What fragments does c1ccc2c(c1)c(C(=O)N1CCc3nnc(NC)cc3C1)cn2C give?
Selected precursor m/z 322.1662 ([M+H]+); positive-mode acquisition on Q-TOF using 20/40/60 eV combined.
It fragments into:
short (up to 5%): 77.0389 [C6H5+], 128.0501 [C9H6N+], 162.0907. medium (5 to 30%): 103.0546, 130.0661 [C9H8N+], 163.0981 [C8H11N4+]. tall (over 30%): 158.0608 [C10H8NO+], 322.1669 [C18H20N5O+].
Ion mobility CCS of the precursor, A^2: 181.5
